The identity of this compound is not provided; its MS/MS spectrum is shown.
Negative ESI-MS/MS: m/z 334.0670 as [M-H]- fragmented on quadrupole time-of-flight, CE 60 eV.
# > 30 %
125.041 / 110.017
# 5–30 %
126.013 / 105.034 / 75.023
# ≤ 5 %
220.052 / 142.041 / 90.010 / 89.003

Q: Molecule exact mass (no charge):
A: 335.0740
Q: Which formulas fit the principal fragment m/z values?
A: 125.041 C7H6FO-; 105.034 C7H5O-; 89.003 C6HO-; 75.023 C6H3-
Q: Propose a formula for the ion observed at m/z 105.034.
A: C7H5O-
Q: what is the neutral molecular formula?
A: C15H14FN3O3S
Q: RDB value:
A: 10
Q: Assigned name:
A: N-[5-cyano-2-(methylamino)phenyl]-3-fluoro-4-methoxybenzene-1-sulfonamide
Q: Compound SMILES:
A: c1cc(C#N)cc(NS(=O)(=O)c2ccc(OC)c(F)c2)c1NC
